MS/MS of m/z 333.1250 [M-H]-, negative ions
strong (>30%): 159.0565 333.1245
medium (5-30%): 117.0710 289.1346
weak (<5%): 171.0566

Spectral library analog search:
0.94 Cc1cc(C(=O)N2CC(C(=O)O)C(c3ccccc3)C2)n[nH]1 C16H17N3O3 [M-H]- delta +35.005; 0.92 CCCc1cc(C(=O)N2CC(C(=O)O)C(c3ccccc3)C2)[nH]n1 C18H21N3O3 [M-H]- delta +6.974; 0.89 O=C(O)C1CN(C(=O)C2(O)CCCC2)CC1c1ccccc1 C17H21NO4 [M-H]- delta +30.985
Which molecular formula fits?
C20H18N2O3
Assign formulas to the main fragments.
289.1346 C19H17N2O-, 171.0566 C10H7N2O-, 159.0565 C9H7N2O-, 117.0710 C9H9-
Which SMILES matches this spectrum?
N#CCc1cccc(C(=O)N2CC(C(=O)O)C(c3ccccc3)C2)c1
Which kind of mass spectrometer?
Bruker timsTOF Pro 2
Which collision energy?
20 eV
Collision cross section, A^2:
191.7
